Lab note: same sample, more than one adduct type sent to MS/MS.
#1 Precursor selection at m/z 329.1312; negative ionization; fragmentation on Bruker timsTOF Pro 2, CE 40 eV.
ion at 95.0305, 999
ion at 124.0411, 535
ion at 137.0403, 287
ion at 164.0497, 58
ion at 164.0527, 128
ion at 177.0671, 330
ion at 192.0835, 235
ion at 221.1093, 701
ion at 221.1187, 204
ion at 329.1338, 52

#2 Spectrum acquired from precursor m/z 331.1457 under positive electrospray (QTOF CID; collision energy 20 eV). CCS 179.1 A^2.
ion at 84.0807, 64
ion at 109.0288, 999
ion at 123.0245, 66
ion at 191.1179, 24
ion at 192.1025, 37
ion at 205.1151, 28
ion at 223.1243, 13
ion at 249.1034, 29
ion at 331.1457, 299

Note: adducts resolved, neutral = 330.1385 from 329.1312 as [M-H]-, 330.1384 from 331.1457 as [M+H]+.
Composition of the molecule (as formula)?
C18H19FN2O3
Major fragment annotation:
from the [M+H]+ precursor, 123.0245 C7H4FO+; 109.0288 C6H5O2+; 84.0807 C5H10N+
Please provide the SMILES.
c1cc(C(=O)NC2CCN(C(=O)c3ccoc3C)CC2)ccc1F
Annotated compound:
4-fluoro-N-[1-(2-methylfuran-3-carbonyl)piperidin-4-yl]benzamide
